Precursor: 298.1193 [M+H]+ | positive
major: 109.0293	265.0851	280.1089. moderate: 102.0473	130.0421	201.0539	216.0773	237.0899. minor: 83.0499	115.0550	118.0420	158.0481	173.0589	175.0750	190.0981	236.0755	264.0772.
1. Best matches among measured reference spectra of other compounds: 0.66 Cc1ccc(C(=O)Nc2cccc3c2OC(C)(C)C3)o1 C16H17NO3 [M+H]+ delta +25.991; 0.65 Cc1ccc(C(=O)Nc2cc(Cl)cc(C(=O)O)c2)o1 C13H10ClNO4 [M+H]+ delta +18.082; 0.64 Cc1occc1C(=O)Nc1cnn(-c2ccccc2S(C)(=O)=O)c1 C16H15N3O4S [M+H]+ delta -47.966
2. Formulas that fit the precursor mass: C9H15N9OS (0.0 ppm), C10H21Cl2N5O (-1.0 ppm), C16H15N3O3 (+2.3 ppm), C16H15F4N (-6.9 ppm); 32 CHNOPSFCl formulas within 10 ppm
3. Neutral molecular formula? C16H15N3O3
4. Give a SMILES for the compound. COc1ccccc1-c1cc(NC(=O)c2ccoc2C)[nH]n1
5. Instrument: Bruker timsTOF Pro 2
6. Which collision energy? 40 eV
7. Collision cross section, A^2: 170.8
